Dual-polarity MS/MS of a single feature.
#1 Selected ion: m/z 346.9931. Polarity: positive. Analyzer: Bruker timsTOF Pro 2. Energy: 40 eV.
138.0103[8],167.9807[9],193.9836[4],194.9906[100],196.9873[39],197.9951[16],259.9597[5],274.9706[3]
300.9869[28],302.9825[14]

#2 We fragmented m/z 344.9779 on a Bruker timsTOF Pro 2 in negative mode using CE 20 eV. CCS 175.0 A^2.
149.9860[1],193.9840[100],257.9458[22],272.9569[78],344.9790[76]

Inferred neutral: 345.9858 from 346.9931 as [M+H]+; 345.9852 from 344.9779 as [M-H]-
{"formula": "C12H11ClN2O4S2", "fragments": "from the [M+H]+ precursor, 300.9869 C11H10ClN2O2S2+; 274.9706 C9H8ClN2O2S2+; 259.9597 C9H7ClNO2S2+; 193.9836 C9H5ClNS+", "smiles": "CC(NS(=O)(=O)c1csc(-c2ccc(Cl)cc2)n1)C(=O)O"}
